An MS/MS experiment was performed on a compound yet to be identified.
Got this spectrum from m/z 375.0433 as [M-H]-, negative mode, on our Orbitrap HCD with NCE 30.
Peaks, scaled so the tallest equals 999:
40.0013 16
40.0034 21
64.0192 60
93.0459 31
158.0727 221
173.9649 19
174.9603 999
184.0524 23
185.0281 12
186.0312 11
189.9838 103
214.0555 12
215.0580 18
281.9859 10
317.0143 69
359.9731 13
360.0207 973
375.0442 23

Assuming [M-H]-, what neutral mass results? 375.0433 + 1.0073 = 376.0506 Da.
Formula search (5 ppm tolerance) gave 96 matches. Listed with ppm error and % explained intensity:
C14H15Cl2FN4O3 +0.1 ppm, 98%
C13H15ClFN4O4P +0.6 ppm, 98%
C10H14Cl2N10S +1.4 ppm, 95%
C17H14Cl2N4O2 +3.2 ppm, 98%
Coverage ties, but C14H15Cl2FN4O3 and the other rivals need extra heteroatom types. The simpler C17H14Cl2N4O2 is right (+3.2 ppm; RDBE 12).
Can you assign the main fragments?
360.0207 C16H10Cl2N4O2-, loss of a methyl radical (CH3)
189.9838 C7H6Cl2NO-, loss of C10H7N3O
174.9603 C6H3Cl2NO-, loss of C11H10N3O
158.0727 C9H8N3-, loss of C8H5Cl2NO2
64.0192 C4H2N-, loss of C13H11Cl2N3O2
ID: COc1c(Cl)cc(NC(=O)c2cnn(-c3ccccn3)c2C)cc1Cl  FORMULA: C17H14Cl2N4O2
